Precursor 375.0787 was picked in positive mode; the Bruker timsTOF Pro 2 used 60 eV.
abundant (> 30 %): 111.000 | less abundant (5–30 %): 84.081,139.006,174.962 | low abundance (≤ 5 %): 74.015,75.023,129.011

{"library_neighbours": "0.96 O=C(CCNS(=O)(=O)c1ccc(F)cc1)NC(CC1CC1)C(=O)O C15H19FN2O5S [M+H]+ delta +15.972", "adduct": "[M+H]+", "neutral_mass": "374.0703", "formula": "C15H19ClN2O5S", "precursor_ion": "C15H20ClN2O5S+", "name": "2-[2-(4-chlorobenzenesulfonamido)propanamido]hex-5-enoic acid", "smiles": "C=CCCC(NC(=O)C(C)NS(=O)(=O)c1ccc(Cl)cc1)C(=O)O"}
